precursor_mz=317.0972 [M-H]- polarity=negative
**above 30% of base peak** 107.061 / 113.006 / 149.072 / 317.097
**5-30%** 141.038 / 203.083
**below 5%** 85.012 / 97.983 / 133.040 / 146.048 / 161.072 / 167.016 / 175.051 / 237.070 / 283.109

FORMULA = C16H18N2O3S
PRECURSOR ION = C16H17N2O3S-
GROUPS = amide, thioether, benzene ring, furan
SMILES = CC(=O)Nc1cccc(NC(=O)C(C)Sc2ccoc2C)c1
INSTRUMENT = Bruker timsTOF Pro 2
COLLISION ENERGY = 20/40/60 eV combined
CCS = 177.1
